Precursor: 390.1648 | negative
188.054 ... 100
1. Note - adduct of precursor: [M-H]-
2. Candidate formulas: C23H25N3OS (+0.6 ppm), C16H30N3O4PS (+6.7 ppm), C15H32ClF2N3S2 (+6.8 ppm), C12H31ClN5O5P (-7.8 ppm), C13H31Cl2N5O4 (-8.3 ppm); 96 CHNOPSFCl formulas within 10 ppm
3. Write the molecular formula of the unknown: C23H25N3OS
4. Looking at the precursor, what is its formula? C23H24N3OS-
5. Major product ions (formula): 188.054 C11H10NS-
6. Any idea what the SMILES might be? Cc1ccc(-c2ncc(C(=O)NC3CCN(c4ccccc4)CC3)s2)c(C)c1
7. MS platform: Bruker timsTOF Pro 2
8. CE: 20 eV
9. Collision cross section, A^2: 210.7
